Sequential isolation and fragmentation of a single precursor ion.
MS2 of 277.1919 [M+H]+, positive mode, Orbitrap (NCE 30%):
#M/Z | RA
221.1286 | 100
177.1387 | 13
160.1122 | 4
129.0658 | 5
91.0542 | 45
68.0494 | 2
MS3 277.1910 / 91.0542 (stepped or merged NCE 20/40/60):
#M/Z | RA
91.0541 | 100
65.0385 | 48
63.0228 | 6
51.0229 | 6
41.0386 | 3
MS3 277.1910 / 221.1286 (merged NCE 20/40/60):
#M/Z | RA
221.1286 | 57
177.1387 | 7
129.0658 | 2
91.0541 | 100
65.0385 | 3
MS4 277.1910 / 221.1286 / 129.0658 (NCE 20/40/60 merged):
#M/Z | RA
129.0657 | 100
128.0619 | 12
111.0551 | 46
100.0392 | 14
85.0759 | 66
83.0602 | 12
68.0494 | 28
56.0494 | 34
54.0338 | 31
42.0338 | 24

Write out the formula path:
C16H25N2O2+, minus C9H18N2O2 gives C7H7+
C16H25N2O2+, minus C4H8 gives C12H17N2O2+, minus C7H8 gives C5H9N2O2+
Question: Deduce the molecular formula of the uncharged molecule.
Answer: C16H24N2O2
Question: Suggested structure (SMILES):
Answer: CC(C)(C)OC(=O)NC1CCN(Cc2ccccc2)C1
